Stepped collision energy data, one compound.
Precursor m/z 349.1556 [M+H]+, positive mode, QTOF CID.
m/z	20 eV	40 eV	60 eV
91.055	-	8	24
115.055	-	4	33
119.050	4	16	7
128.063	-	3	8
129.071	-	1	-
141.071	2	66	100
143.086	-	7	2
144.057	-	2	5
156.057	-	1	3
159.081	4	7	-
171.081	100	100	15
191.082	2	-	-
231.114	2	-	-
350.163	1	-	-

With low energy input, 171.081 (C12H11O+) is the prominent product ion; with high energy input, 141.071 (C11H9+) is.
Which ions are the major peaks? 171.081 C12H11O+, 141.071 C11H9+, 119.050 C8H7O+, 115.055 C9H7+, 91.055 C7H7+
Top-ranked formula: C21H20N2O3
Structural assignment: c1cccc2c(CNC(=O)NC3COc4ccccc43)c(OC)ccc12
Molecule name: 3-(2,3-dihydro-1-benzofuran-3-yl)-1-[(2-methoxynaphthalen-1-yl)methyl]urea
